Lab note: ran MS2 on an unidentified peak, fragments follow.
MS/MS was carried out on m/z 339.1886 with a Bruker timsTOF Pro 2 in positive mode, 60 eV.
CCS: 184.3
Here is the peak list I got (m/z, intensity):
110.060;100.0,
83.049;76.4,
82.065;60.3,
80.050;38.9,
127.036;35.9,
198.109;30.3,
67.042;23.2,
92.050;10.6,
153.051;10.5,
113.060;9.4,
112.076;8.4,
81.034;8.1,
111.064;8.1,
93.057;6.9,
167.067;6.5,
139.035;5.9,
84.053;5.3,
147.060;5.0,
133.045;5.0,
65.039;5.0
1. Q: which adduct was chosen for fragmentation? [M+H]+
2. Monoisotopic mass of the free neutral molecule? 338.1806
3. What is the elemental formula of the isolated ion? C18H25F2N2O2+
4. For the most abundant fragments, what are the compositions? 198.109 C11H14F2N+; 127.036 C7H5F2+; 110.060 C6H8NO+; 92.050 C6H6N+; 83.049 C5H7O+; 82.065 C5H8N+; 80.050 C5H6N+; 67.042 C4H5N+
5. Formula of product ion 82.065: C5H8N+
6. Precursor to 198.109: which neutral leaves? C7H11NO2
7. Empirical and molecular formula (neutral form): C18H24F2N2O2
8. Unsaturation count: 7
9. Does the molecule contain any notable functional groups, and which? amide; methoxy; secondary amine; benzene ring; piperidine; pyrrolidine; aryl fluoride
10. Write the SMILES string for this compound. COCC1(C(=O)N2CCC(c3cccc(F)c3F)CC2)CCNC1
